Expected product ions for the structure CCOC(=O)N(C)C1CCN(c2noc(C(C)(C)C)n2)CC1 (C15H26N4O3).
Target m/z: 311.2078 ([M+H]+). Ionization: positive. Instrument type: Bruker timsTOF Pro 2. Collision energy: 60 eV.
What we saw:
(180.114; 27) = C9H14N3O+, (154.098; 47) = C7H12N3O+, (152.082; 100) = C7H10N3O+, (110.036; 8) = C4H4N3O+, (109.076; 17) = C6H9N2+, (98.036; 12) = C3H4N3O+, (92.050; 8) = C6H6N+, (84.081; 9) = C5H10N+, (83.073; 18) = C5H9N+, (82.066; 36) = C5H8N+, (80.050; 21) = C5H6N+
Collision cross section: 177.7
